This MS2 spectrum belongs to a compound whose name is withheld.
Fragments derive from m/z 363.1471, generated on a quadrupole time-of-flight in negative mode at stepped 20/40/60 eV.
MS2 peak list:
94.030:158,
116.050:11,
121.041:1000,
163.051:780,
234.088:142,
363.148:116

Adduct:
[M-H]-
Uncharged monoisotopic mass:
364.1535
Determine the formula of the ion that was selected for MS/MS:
C20H19N4O3-
Annotate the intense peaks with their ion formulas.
234.088 C11H12N3O3-; 163.051 C8H7N2O2-; 121.041 C6H5N2O-
Give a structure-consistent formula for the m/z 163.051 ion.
C8H7N2O2-
Anyone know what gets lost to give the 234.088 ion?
C9H7N
Elemental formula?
C20H20N4O3
In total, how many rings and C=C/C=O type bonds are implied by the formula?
13
Groups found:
lactam; urea; benzene ring; indole
Predicted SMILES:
CCN(Cc1ccc2[nH]ccc2c1)C(=O)Nc1ccc2c(c1)NC(=O)CO2
Identify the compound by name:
3-ethyl-3-[(1H-indol-5-yl)methyl]-1-(3-oxo-3,4-dihydro-2H-1,4-benzoxazin-6-yl)urea
